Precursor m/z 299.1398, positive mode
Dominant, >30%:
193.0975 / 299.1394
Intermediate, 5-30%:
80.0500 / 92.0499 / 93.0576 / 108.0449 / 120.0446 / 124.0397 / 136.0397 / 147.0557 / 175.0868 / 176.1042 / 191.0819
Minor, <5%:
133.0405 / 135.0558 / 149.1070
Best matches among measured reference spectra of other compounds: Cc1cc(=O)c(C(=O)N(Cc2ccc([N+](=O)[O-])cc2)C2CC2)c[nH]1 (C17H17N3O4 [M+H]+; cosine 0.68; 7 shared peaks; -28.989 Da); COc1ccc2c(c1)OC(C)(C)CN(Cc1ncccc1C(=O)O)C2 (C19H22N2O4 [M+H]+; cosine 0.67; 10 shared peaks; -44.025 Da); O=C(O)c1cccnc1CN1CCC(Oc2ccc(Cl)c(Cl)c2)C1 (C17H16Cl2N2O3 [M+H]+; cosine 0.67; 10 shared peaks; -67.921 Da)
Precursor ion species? [M+H]+
Which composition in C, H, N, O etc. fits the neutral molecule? C17H18N2O3
Proposed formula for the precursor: C17H19N2O3+
Identify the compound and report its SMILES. c1cnc(CN2Cc3ccccc3OC(C)C2)c(C(=O)O)c1
Instrument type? Bruker timsTOF Pro 2
Energy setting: 20/40/60 eV combined
CCS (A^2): 166.9
